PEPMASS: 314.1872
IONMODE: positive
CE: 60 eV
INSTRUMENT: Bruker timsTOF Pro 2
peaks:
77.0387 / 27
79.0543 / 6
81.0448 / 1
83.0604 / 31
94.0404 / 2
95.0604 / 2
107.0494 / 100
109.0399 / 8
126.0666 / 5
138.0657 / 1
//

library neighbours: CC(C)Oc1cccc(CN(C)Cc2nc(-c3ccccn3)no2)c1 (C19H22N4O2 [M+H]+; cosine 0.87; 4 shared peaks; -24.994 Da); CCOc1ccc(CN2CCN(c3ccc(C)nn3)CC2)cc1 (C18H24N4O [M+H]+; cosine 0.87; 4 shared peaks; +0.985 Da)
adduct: [M+H]+
neutral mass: 313.1790
candidate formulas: C9H25FN7O2P (+2.5 ppm), C18H23N3O2 (+2.9 ppm), C17H28ClNO2 (-3.0 ppm), C13H21F2N7 (-8.7 ppm); 26 CHNOPSFCl formulas within 10 ppm
formula: C18H23N3O2
precursor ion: C18H24N3O2+
fragments: 126.0666 C5H8N3O+; 109.0399 C5H5N2O+; 107.0494 C7H7O+; 83.0604 C4H7N2+; 79.0543 C6H7+; 77.0387 C6H5+
smiles: Cn1nccc1C(=O)N(Cc1ccc(O)cc1)C1CCCCC1
name: N-cyclohexyl-N-[(4-hydroxyphenyl)methyl]-1-methyl-1H-pyrazole-5-carboxamide
